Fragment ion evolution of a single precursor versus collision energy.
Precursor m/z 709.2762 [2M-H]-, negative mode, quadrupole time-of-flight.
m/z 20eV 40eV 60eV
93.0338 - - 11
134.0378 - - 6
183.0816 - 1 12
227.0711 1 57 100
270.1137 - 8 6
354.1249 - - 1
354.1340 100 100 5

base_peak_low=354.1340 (C20H20NO5-); base_peak_high=227.0711 (C14H11O3-)
For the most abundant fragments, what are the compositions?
354.1340 C20H20NO5-, 227.0711 C14H11O3-, 183.0816 C13H11O-, 93.0338 C6H5O-
Best-fit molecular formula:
C20H21NO5
Annotation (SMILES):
O=C(O)CC1CN(C(=O)c2ccc(COc3ccccc3)cc2)CCO1
